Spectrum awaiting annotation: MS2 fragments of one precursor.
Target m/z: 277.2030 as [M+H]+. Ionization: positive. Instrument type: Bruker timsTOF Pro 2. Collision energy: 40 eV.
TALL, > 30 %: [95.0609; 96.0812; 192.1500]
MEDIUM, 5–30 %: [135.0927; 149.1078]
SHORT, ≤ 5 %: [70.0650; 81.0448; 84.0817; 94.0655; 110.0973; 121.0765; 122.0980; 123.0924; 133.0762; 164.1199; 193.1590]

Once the [M+H]+ adduct is accounted for, M = 277.2030 - 1.0073 = 276.1957 Da.
Considering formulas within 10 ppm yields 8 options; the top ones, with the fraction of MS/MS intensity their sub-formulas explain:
C12H25FN4O2 -1.6 ppm, 36%
C15H24N4O +2.6 ppm, 99%
C13H29N2O2P -3.4 ppm, 35%
C8H21FN10 +8.2 ppm, 95%
C12H28N4OS -9.6 ppm, 34%
Fragment-based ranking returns C15H24N4O; error = +2.6 ppm, RDBE = 6.
Annotated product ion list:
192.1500 C11H18N3+, loss of C4H7NO
149.1078 C9H13N2+, loss of C6H12N2O
135.0927 C8H11N2+, loss of C7H14N2O
123.0924 C7H11N2+, loss of C8H14N2O
96.0812 C6H10N+, loss of C9H15N3O
95.0609 C5H7N2+, loss of C10H18N2O
Likely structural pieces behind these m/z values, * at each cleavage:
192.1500 *C(C)N1CCC(c2ccnn2C)CC1
149.1078 *CCC(CC*)c1ccnn1C
95.0609 *C(*)c1ccnn1C
The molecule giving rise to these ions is CC(C(=O)NC1CC1)N1CCC(c2ccnn2C)CC1 (C15H24N4O).
